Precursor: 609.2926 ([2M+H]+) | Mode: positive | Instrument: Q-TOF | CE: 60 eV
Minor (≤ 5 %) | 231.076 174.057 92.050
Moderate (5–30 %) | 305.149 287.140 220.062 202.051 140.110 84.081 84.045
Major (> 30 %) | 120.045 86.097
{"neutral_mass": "304.1423", "formula": "C16H20N2O4", "precursor_ion": "C32H41N4O8+", "rdbe": "8", "name": "3-[1-(2-methylpropyl)-5-oxopyrrolidine-3-amido]benzoic acid", "smiles": "CC(C)CN1CC(C(=O)Nc2cccc(C(=O)O)c2)CC1=O"}
